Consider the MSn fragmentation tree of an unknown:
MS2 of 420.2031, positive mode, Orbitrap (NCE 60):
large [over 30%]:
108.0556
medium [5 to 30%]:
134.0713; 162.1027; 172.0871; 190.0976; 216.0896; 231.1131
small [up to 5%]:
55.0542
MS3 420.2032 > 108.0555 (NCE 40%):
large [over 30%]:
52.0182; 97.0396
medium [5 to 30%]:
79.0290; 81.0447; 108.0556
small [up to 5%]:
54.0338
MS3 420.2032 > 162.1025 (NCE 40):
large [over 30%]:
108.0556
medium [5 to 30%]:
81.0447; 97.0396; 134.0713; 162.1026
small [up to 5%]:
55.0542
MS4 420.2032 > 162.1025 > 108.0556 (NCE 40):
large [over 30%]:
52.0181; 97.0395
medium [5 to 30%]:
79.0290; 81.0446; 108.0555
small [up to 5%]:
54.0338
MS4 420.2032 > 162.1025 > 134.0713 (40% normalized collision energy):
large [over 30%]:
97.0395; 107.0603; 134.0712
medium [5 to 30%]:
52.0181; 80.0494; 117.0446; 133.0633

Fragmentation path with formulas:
C23H26N5O3+ -(C18H20N2O3)-> C5H6N3+
C23H26N5O3+ -(C14H14N2O3)-> C9H12N3+ -(C4H6)-> C5H6N3+
C23H26N5O3+ -(C14H14N2O3)-> C9H12N3+ -(C2H4)-> C7H8N3+
- Fragmented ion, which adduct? [M+H]+
- Composition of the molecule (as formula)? C23H25N5O3
- Structure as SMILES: COc1cc(OC)cc(-c2cccc(NC(=O)C3CCN(c4cnccn4)CC3)n2)c1
